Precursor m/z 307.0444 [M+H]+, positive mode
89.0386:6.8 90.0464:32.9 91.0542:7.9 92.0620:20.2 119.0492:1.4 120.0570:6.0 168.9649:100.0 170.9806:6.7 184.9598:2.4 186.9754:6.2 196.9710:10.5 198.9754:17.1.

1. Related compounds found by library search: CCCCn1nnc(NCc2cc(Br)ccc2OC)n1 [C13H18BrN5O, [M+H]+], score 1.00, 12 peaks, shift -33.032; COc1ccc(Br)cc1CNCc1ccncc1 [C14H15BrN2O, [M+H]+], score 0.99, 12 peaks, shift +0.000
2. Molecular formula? C14H15BrN2O
3. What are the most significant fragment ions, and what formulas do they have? 198.9754 C8H8BrO+; 186.9754 C7H8BrO+; 170.9806 C7H8Br+; 168.9649 C7H6Br+; 92.0620 C7H8+; 91.0542 C7H7+; 90.0464 C7H6+; 89.0386 C7H5+
4. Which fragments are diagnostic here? 91.0542 = benzyl/tropylium
5. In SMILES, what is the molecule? COc1ccc(Br)cc1CNCc1ccccn1
6. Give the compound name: 1-(5-bromo-2-methoxyphenyl)-N-(pyridin-2-ylmethyl)methanamine
7. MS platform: Orbitrap ID-X
8. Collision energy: 60% (normalized)
